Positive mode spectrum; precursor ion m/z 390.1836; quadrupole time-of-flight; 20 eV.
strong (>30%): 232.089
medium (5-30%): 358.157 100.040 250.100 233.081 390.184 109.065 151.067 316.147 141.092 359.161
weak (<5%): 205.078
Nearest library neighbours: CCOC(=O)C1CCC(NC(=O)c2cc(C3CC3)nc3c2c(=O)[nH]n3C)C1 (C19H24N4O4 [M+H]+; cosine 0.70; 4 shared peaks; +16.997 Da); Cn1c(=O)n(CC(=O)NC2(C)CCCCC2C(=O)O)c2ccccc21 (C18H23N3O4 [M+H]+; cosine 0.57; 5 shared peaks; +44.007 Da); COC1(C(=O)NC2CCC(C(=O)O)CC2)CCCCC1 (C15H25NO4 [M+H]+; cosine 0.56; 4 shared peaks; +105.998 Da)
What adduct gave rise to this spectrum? [M+H]+
Candidate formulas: C11H26F2N7O4P (+2.9 ppm), C20H24FN3O4 (+3.2 ppm), C20H24F5NO (-3.8 ppm); 92 CHNOPSFCl formulas within 10 ppm
Composition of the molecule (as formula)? C20H24FN3O4
Ion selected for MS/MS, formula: C20H25FN3O4+
MS2 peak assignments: 358.157 C19H21FN3O3+; 316.147 C17H19FN3O2+; 250.100 C12H13FN3O2+; 232.089 C12H11FN3O+; 205.078 C11H10FN2O+; 151.067 C8H8FN2+; 141.092 C8H13O2+; 100.040 C4H6NO2+
Neutral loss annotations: CH4O (methanol) to 358.157
Elucidated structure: COC(=O)CC1(NC(=O)CCc2nc(-c3ccc(F)c(C)c3)no2)CCCC1
Name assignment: methyl 2-(1-{3-[3-(4-fluoro-3-methylphenyl)-1,2,4-oxadiazol-5-yl]propanamido}cyclopentyl)acetate
